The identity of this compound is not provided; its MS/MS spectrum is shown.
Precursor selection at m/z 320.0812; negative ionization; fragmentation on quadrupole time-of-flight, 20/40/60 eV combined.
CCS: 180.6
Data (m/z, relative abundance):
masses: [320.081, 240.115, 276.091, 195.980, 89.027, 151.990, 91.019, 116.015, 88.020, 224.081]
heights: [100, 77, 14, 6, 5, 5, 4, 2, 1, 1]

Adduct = [M-H]-
Formula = C15H16ClN3O3
Smiles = CC(C)c1cc(C(=O)Nc2cc(Cl)cc(C(=O)O)c2)n(C)n1
